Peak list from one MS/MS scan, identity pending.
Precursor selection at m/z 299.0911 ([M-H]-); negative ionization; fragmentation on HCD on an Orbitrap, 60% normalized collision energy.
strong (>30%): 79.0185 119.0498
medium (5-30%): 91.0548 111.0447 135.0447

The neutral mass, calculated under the [M-H]- assumption, is 299.0911 + 1.0073 = 300.0984 Da.
Got 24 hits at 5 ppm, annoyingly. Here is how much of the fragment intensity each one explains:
C15H15F3O3 +3.5 ppm, 100%
C13H12N6O3 +4.3 ppm, 100%
C17H16O5 -4.7 ppm, 100%
Candidate C17H16O5 preferred (-4.7 ppm, RDBE 10); candidates such as C15H15F3O3 achieve the same coverage only with more heteroatom kinds.
The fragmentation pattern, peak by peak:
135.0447 C8H7O2-, loss of C9H8O3
119.0498 C8H7O-, loss of C9H8O4
111.0447 C6H7O2-, loss of C11H8O3
91.0548 C7H7-, loss of C10H8O5
Explained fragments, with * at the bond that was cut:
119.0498 *CC(*)c1ccc(O)cc1
Biosynthetic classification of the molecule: Shikimates and Phenylpropanoids / Flavonoids / Flavanones
Name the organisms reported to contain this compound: Rhododendron dauricum, Rhododendron farrerae, Bauhinia glauca and 2 more
Assigned: Farrerol / C17H16O5 / Cc1c(O)c(C)c2c(c1O)C(=O)CC(c1ccc(O)cc1)O2
